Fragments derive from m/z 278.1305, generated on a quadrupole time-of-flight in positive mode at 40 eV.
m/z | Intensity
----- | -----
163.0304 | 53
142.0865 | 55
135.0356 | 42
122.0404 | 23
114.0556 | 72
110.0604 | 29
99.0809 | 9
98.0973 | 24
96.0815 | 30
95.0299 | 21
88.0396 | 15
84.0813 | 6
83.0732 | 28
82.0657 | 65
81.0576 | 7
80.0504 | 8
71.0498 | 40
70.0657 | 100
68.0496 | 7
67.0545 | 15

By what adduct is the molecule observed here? [M+H]+
Which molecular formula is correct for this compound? C14H16FN3O2
Interpreted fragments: 163.0304 C8H4FN2O+, 82.0657 C5H8N+, 70.0657 C4H8N+
Identity: 1-[3-(4-fluorophenyl)-1,2,4-oxadiazol-5-yl]-4-methoxypiperidine
Candidate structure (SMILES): c1(F)ccc(-c2noc(N3CCC(OC)CC3)n2)cc1
